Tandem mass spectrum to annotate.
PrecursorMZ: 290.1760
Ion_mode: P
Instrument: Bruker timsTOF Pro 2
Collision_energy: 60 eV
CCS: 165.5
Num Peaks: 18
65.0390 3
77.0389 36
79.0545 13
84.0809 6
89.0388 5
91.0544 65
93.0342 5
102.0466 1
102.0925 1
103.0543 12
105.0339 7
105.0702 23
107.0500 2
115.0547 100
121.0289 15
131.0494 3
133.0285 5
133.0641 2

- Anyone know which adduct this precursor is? [M+H]+
- What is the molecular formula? C17H23NO3
- Canonical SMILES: CC1N(C(=O)c2ccccc2OC2CC2)CCOC1(C)C
